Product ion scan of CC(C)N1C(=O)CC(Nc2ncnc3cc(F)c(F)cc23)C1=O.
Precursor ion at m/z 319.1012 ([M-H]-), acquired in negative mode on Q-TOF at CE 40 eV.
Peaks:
x=153.0270 y=52
x=165.0267 y=3 (C8H3F2N2-)
x=179.0431 y=6 (C9H5F2N2-)
x=180.0378 y=100 (C8H4F2N3-)
x=191.0303 y=9
x=193.0223 y=2
x=204.0383 y=14 (C10H4F2N3-)
x=206.0538 y=9 (C10H6F2N3-)
